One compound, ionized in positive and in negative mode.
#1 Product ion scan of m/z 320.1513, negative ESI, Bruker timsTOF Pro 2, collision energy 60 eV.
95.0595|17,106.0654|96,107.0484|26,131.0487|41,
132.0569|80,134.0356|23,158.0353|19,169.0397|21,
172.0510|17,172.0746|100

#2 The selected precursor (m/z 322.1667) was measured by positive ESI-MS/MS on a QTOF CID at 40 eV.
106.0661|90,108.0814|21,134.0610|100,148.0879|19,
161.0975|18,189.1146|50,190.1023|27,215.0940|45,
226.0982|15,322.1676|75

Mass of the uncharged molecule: 321.1586 from 320.1513 as [M-H]-; 321.1594 from 322.1667 as [M+H]+.
{"formula": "C18H19N5O", "fragments": "from the [M-H]- precursor, 106.0654 C7H8N-; 95.0595 C5H7N2-", "smiles": "Cc1ccc(C(=O)Nc2ccc(-n3nc(C)cc3C)nc2)c(C)n1"}
